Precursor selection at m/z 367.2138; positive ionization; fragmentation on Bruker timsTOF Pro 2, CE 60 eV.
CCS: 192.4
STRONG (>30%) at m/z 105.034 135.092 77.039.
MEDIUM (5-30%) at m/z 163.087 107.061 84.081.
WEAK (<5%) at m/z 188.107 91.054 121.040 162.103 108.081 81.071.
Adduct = [M+H]+
Formula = C21H26N4O2
Smiles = O=C(Cc1n[nH]c2c1CCCC2)NC1CCCN(C(=O)c2ccccc2)C1
